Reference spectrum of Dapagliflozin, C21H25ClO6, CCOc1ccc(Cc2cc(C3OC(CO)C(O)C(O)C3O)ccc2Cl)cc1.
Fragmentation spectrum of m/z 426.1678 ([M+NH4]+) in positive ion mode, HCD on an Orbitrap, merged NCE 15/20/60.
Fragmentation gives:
big peaks [above 30% of base peak]: [107.0487 [C7H7O+] 135.0804 [C9H11O+] 139.0304 [C8H8Cl+] 167.0259 [C9H8ClO+] 313.0993 [C19H18ClO2+] 355.1088 [C21H20ClO3+]]
mid-size peaks [5-30%]: [103.0537 [C8H7+]]
